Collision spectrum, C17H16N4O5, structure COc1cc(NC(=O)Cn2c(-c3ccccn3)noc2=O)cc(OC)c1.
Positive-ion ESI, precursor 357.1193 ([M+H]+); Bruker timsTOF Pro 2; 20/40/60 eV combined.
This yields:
[78.0338,83] <C5H4N+>, [105.0448,35], [132.0560,24] <C7H6N3+>, [154.0868,7] <C8H12NO2+>, [176.0459,41] <C8H6N3O2+>, [204.0410,100] <C9H6N3O3+>, [357.1193,3] <C17H17N4O5+>
CCS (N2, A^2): 188.1
